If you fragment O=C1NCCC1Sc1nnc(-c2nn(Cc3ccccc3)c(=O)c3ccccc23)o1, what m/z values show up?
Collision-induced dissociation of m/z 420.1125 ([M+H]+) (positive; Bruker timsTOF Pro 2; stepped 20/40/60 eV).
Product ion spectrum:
73.0112:9, 84.0449:8, 88.0220:8, 91.0547:80, 116.0169:16
130.0294:26, 157.0403:47, 279.0585:6, 305.1034:16, 331.1187:8
337.0760:6, 420.1139:100
Ion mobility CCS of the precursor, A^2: 204.2
